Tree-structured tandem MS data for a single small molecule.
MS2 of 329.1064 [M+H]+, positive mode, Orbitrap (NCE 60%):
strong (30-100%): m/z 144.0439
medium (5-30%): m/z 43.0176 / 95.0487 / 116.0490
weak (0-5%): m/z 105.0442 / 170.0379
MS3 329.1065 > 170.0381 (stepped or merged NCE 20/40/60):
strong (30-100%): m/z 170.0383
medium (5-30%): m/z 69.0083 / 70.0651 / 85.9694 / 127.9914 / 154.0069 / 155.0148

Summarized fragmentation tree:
C16H17N4O2S+ -(C10H9NO)-> C6H8N3OS+
Question: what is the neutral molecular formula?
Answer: C16H16N4O2S
Question: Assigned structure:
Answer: Cc1onc(-c2ccccc2)c1C(=O)Nc1nnc(C(C)C)s1
